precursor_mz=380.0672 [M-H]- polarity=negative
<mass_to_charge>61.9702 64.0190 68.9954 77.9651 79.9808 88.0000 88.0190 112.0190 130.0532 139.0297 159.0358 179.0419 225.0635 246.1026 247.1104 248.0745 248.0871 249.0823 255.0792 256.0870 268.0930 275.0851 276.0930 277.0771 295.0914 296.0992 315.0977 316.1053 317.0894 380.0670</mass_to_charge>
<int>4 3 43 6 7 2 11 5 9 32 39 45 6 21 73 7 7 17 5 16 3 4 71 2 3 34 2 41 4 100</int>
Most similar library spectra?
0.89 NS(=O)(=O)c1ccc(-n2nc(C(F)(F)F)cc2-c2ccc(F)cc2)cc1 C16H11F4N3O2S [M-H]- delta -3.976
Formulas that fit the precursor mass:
C14H12F5N3O4 (-0.8 ppm), C9H18F3N5O4S2 (-2.0 ppm), C15H13F6N3S (+2.7 ppm), C17H14F3N3O2S (-3.7 ppm), C9H15F4N5O5S (+3.9 ppm); 79 CHNOPSFCl formulas within 5 ppm
Formula:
C17H14F3N3O2S
What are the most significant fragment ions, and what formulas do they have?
225.0635 C11H8F3N2-, 79.9808 H2NO2S-, 68.9954 CF3-
Based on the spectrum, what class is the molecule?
Pyrazoles
Report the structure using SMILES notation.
Cc1ccc(-c2cc(C(F)(F)F)nn2-c2ccc(S(N)(=O)=O)cc2)cc1
Identify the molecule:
celecoxib
Instrument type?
Orbitrap ID-X, MSn scans merged into one pseudo-MS2
CE:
merged NCE 20/40/45/60
